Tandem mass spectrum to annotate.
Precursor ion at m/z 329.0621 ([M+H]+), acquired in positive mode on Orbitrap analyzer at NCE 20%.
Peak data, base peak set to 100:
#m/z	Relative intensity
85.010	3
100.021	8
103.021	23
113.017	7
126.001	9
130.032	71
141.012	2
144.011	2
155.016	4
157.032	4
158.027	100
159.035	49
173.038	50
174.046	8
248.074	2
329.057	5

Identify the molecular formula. C13H16N2O4S2
Inferred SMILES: O=S(=O)(NN=C1CSC(C(=O)OC)C1)c1ccc(C)cc1
